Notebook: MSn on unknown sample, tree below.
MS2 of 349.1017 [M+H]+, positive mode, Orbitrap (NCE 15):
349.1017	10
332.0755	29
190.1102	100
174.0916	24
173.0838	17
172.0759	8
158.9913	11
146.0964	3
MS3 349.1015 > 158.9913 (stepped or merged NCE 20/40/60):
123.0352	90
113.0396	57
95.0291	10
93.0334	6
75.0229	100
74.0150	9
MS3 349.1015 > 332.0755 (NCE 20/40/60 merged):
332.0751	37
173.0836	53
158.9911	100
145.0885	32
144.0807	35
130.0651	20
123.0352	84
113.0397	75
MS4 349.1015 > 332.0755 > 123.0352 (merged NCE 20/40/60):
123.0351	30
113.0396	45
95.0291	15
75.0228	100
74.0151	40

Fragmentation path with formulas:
C17H18FN2O3S+ -(C11H14N2O)-> C6H4FO2S+
C17H18FN2O3S+ -(H3N)-> C17H15FNO3S+ -(C14H6FO)-> C3H9NO2S+
Based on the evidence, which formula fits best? C17H17FN2O3S. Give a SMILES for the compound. O=C1CCC(NS(=O)(=O)c2ccc(F)cc2)C(c2ccccc2)N1.
